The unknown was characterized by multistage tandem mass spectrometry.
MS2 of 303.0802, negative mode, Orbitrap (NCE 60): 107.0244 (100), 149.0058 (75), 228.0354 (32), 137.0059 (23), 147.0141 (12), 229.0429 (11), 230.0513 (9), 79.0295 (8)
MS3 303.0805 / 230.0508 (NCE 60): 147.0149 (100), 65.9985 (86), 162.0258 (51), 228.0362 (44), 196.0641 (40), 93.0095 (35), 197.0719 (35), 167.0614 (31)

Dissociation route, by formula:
C15H15N2O3S-, minus C3H5O2 gives C12H10N2OS-
ADDUCT: [M-H]-
FORMULA: C15H16N2O3S
NAME: ETHYL 2-[(4-HYDROXY-6-METHYLPYRIMIDIN-2-YL)SULFANYL]-2-PHENYLACETATE
SMILES: CCOC(=O)C(Sc1nc(=O)cc(C)[nH]1)c1ccccc1
